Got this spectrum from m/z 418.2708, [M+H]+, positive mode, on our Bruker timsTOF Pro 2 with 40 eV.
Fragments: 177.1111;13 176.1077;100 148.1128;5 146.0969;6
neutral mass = 417.2628
precursor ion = C23H36N3O4+
fragments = 176.1077 C11H14NO+, 148.1128 C10H14N+, 146.0969 C10H12N+
formula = C23H35N3O4
rdbe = 8
groups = amide; aniline nitrogen; carbamate; benzene ring; piperidine; morpholine
smiles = CN(Cc1ccccc1N1CCOCC1)C(=O)C1CCCN(C(=O)OC(C)(C)C)C1
name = tert-butyl 3-[methyl({[2-(morpholin-4-yl)phenyl]methyl})carbamoyl]piperidine-1-carboxylate
